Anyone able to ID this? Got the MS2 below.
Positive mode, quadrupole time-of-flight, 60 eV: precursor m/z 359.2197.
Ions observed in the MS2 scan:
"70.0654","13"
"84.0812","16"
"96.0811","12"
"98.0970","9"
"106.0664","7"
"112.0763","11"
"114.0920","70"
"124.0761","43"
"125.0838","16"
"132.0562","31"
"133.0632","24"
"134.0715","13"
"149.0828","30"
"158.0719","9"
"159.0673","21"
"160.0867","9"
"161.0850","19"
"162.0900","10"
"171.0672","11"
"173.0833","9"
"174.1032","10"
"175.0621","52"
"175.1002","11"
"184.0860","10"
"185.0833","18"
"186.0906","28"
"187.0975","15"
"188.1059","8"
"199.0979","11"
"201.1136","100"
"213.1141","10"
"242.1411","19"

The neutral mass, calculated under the [M+H]+ assumption, is 359.2197 - 1.0073 = 358.2124 Da.
My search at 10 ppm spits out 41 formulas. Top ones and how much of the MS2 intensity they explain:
C18H26N6O2 +2.0 ppm, 100%
C17H30N2O6 +5.7 ppm, 86%
C13H24F2N10 -8.2 ppm, 90%
C23H26N4 -9.3 ppm, 88%
Going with C18H26N6O2 here - most fragments fit it, +2.0 ppm off, RDBE 9.
Fragment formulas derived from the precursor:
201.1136 C11H13N4+, loss of C7H14N2O2
175.0621 C8H7N4O+, loss of C10H20N2O
159.0673 C8H7N4+, loss of C10H20N2O2
149.0828 C7H9N4+, loss of C11H18N2O2
132.0562 C7H6N3+, loss of C11H21N3O2
124.0761 C7H10NO+, loss of C11H17N5O
114.0920 C6H12NO+, loss of C12H15N5O
Q: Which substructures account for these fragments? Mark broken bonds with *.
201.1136 *CCCC(*)Nc1ccnc2c1cnn2C
159.0673 *C(*)Nc1ccnc2c1cnn2C
149.0828 *Nc1ccnc2c1cnn2C
132.0562 *c1ccnc2c1cnn2C
It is 3-({1-methyl-1H-pyrazolo[3,4-b]pyridin-4-yl}amino)-1-[2-(morpholin-4-yl)ethyl]piperidin-2-one, C18H26N6O2; SMILES string Cn1ncc2c(NC3CCCN(CCN4CCOCC4)C3=O)ccnc21.
The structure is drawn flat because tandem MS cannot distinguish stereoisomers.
